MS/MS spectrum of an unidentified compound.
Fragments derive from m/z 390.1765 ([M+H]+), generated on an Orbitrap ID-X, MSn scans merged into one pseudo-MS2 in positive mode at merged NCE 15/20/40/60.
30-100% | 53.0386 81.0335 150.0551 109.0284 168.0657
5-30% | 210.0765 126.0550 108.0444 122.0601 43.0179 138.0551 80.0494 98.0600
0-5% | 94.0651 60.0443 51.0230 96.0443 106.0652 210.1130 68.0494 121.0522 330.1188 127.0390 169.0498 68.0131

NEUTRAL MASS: 389.1686
PRECURSOR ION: C17H28NO9+
FRAGMENTS: 210.0765 C10H12NO4+; 168.0657 C8H10NO3+; 109.0284 C6H5O2+; 81.0335 C5H5O+; 53.0386 C4H5+
FORMULA: C17H27NO9
RDBE: 5
CLASS: Organooxygen compounds / Carbohydrates and carbohydrate conjugates
GROUPS: ester; amide
SMILES: C(C)(=O)OC1C(NC(C)=O)C(OC(C)C)OC(COC(C)=O)C1OC(C)=O
